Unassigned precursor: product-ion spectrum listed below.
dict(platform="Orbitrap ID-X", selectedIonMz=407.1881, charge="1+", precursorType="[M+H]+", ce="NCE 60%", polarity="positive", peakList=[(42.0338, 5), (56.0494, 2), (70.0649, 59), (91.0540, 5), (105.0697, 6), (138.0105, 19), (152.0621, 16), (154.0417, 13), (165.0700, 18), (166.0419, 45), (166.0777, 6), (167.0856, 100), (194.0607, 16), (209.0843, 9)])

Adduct [M+H]+ -> M = 407.1881 - 1.0073 = 406.1808 Da
Formula: C25H27ClN2O, -0.9 ppm, RDBE 13 (one of 65 candidates at 5 ppm).
Proposed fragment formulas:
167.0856 C13H11+, loss of C12H17ClN2O
166.0419 C9H9ClN+, loss of C16H19NO
165.0700 C13H9+, loss of C12H19ClN2O
138.0105 C7H5ClN+, loss of C18H23NO
70.0649 C4H8N+, loss of C21H20ClNO
Fragment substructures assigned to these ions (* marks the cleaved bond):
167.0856 *C(c1ccccc1)c1ccccc1
165.0700 *C(c1ccccc1)c1ccccc1
What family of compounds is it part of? Benzene and substituted derivatives / Diphenylmethanes
With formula C25H27ClN2O, the structure that explains the spectrum is OC(CN1CCN(c2cccc(Cl)c2)CC1)C(c1ccccc1)c1ccccc1.
